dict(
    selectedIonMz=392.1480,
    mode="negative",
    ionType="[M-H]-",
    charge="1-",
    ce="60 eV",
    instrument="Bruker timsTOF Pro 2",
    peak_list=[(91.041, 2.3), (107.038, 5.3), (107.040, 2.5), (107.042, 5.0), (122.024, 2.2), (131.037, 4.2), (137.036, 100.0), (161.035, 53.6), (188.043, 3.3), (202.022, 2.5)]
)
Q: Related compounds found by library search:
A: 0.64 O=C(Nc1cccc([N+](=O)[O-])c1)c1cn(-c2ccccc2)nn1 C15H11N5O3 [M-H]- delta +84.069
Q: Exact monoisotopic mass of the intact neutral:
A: 393.1549
Q: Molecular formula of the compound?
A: C19H19N7O3
Q: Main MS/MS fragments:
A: 188.043 C9H6N3O2-
Q: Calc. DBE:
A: 14
Q: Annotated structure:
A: O=C(NC1CCN(c2ncccn2)CC1)c1cnn(-c2ccc([N+](=O)[O-])cc2)c1
